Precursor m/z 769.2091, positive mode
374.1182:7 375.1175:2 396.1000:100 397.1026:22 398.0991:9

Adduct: [2M+Na]+
Mass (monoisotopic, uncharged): 373.1096
Give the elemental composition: C18H19N3O4S
The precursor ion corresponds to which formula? C36H38N6NaO8S2+
Anyone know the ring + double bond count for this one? 11
Instrument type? Bruker timsTOF Pro 2
CE: 40 eV
Collision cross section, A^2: 262.4
